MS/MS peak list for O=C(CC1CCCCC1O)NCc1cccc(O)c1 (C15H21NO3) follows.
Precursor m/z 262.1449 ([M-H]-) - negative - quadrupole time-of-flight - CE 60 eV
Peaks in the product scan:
Product m/z | I | label
93.034 | 0.42 | C6H5O-
106.042 | 1.00 | C7H6O-
108.046 | 0.22 | C6H6NO-
109.065 | 0.40 | C7H9O-
111.081 | 0.13 | C7H11O-
118.030 | 0.25 | 
120.045 | 0.31 | C7H6NO-
122.061 | 0.47 | C7H8NO-
131.037 | 0.11 | C8H5NO-
136.077 | 0.62 | C8H10NO-
138.093 | 0.17 | C8H12NO-
144.045 | 0.10 | C9H6NO-
CCS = 160.8
